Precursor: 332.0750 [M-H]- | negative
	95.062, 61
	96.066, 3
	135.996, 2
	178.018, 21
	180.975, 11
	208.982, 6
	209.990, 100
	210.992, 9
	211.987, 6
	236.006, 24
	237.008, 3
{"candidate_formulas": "C9H20FN3O5S2 (-1.7 ppm), C15H16ClN5S (+2.3 ppm), C11H22Cl2FN3OS (-6.6 ppm), C14H17F2NO4S (-7.1 ppm), C12H12ClN9O (-9.2 ppm); 76 CHNOPSFCl formulas within 10 ppm", "formula": "C15H16ClN5S", "smiles": "Cc1cc(C)n(CCSc2nnc(-c3ccc(Cl)cc3)[nH]2)n1", "instrument": "Bruker timsTOF Pro 2", "collision_energy": "40 eV", "ccs": "182.0"}
